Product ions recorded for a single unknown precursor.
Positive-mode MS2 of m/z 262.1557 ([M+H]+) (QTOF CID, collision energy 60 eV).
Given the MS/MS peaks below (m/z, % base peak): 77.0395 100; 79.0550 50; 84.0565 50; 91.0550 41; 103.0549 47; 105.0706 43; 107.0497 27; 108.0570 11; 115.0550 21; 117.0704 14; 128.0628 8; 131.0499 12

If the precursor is [M+H]+, then M = 262.1557 - 1.0073 = 261.1484 Da.
With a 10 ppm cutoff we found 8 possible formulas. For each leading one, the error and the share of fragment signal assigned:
C7H19N9S 0.0 ppm, 59%
C14H19N3O2 +2.7 ppm, 100%
C9H20ClN7 +5.9 ppm, 33%
C7H16FN9O +8.6 ppm, 100%
Equal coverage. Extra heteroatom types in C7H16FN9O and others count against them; C14H19N3O2 stands (+2.7 ppm, RDBE 7).
Taking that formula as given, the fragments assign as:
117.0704 C9H9+, loss of C5H11N3O2
115.0550 C9H7+, loss of C5H13N3O2
107.0497 C7H7O+, loss of C7H13N3O
105.0706 C8H9+, loss of C6H11N3O2
103.0549 C8H7+, loss of C6H13N3O2
91.0550 C7H7+, loss of C7H13N3O2
84.0565 C3H6N3+, loss of C11H14O2
79.0550 C6H7+, loss of C8H13N3O2
77.0395 C6H5+, loss of C8H15N3O2; phenyl
Parts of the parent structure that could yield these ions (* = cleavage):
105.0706 *c1cc(C)cc(C)c1
103.0549 *c1cc(C)cc(C)c1
84.0565 *n1cc(C)nn1
What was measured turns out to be Cc1cc(C)cc(OCC(O)Cn2cc(C)nn2)c1, i.e. C14H19N3O2.
